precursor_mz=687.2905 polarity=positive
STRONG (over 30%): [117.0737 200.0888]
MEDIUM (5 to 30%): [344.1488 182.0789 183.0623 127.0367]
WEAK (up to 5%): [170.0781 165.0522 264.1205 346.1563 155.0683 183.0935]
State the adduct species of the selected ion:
[2M+H]+
Q: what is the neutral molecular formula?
C17H23F2NO2S
Which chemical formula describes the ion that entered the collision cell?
C34H47F4N2O4S2+
Q: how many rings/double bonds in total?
6
Structure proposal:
CCSC(C(=O)NC1CCOC1c1ccc(F)c(F)c1)C(C)C
Which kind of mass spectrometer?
Bruker timsTOF Pro 2
Which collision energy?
60 eV
CCS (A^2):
241.7
